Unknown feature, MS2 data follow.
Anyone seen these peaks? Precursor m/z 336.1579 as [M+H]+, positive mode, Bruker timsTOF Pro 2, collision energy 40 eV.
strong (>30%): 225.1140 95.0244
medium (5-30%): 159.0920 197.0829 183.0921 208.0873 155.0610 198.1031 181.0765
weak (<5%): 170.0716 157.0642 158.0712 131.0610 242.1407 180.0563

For [M+H]+ the neutral molecule weighs 336.1579 - 1.0073 = 335.1506.
44 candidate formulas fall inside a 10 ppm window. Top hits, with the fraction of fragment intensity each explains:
C14H18FN7O2 +0.1 ppm, 95%
C15H22N5O2P -1.5 ppm, 94%
C11H19F2N7O3 -3.3 ppm, 73%
C17H17N7O +3.5 ppm, 99%
C14H21N7OS -6.6 ppm, 94%
Fragments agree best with C17H17N7O, which has 13 rings plus double bonds and a +3.5 ppm error.
Product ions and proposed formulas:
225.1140 C13H13N4+, loss of C4H5N3O
208.0873 C13H10N3+, loss of C4H8N4O
197.0829 C11H9N4+, loss of C6H9N3O
183.0921 C12H11N2+, loss of C5H7N5O
95.0244 C4H3N2O+, loss of C13H15N5
Observed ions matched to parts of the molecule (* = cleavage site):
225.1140 *CCCc1nn(-c2ccccc2)c(N)c1C#N
208.0873 *CCCc1nn(-c2ccccc2)c(*)c1C#N
197.0829 *Cc1nn(-c2ccccc2)c(N)c1C#N
95.0244 *C(=O)c1cc[nH]n1
Identified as N-[3-(5-amino-4-cyano-1-phenyl-1H-pyrazol-3-yl)propyl]-1H-pyrazole-3-carboxamide (C17H17N7O); SMILES: N#Cc1c(CCCNC(=O)c2cc[nH]n2)nn(-c2ccccc2)c1N
